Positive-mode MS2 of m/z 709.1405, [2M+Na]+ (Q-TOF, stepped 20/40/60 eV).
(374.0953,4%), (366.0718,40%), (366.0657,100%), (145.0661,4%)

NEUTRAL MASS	343.0768
FORMULA	C17H11F2N3O3
GROUPS	carboxylic acid, amide, benzene ring, pyrazole, aryl fluoride
SMILES	c1cc(-n2cccn2)c(F)cc1C(=O)Nc1cc(C(=O)O)ccc1F
